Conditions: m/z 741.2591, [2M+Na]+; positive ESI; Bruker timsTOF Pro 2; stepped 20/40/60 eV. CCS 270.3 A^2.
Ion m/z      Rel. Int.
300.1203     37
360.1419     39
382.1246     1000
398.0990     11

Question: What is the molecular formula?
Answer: C17H20F3NO4
Question: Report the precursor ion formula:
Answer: C34H40F6N2NaO8+
Question: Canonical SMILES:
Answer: C1CCCCC1(NC(=O)COc1ccccc1C(F)(F)F)C(=O)OC
